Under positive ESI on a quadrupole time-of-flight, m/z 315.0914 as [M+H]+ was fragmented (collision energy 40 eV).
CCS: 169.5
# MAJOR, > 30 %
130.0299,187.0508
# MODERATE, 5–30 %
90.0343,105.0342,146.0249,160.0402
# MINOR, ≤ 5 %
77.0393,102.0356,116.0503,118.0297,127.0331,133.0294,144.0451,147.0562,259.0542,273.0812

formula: C15H14N4O2S
groups: amide; benzene ring; thiazole
smiles: Cc1nnc(-c2ccccc2C(=O)Nc2nc(C)c(C)s2)o1
